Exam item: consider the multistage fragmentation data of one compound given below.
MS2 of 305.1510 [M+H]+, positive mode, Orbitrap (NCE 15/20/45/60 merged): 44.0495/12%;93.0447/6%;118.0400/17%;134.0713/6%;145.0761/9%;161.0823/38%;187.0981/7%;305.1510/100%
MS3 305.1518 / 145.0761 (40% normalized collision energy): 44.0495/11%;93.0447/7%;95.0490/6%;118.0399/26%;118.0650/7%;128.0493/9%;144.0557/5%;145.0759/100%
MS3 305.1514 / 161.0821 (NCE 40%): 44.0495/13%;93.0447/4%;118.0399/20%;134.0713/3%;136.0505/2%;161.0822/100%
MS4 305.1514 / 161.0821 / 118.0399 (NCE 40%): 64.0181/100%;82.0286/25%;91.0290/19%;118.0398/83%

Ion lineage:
C17H17N6+, minus C8H8N4 gives C9H9N2+
C17H17N6+, minus C9H8N2 gives C8H9N4+, minus C2H5N gives C6H4N3+
FORMULA: C17H16N6
SMILES: N#Cc1ccccc1N1CCN(c2ncnc3[nH]ccc23)CC1
